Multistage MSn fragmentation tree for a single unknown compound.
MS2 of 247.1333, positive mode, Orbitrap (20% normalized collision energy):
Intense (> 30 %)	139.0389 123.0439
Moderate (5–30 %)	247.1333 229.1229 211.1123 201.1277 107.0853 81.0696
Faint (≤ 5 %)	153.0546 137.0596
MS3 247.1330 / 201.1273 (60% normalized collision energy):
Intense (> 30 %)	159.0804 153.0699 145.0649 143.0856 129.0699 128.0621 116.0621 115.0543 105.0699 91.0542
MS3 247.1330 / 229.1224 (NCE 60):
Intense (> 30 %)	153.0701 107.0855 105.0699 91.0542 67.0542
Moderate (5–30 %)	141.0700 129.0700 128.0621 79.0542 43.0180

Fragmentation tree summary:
C15H19O3+, minus CH2O2 gives C14H17O+
C15H19O3+, minus H2O gives C15H17O2+
Which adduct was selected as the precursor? [M+H]+
Which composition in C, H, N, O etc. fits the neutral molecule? C15H18O3
Class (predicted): Sesquiterpenoids
Candidate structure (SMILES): CC1=CCCC2(C)OC2C(=O)c2c(C)coc2C1
Exam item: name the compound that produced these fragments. Zederone
Occurs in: Curcuma zedoaria, Curcuma aromatica, Curcuma picta, Curcuma xanthorrhiza and 7 more
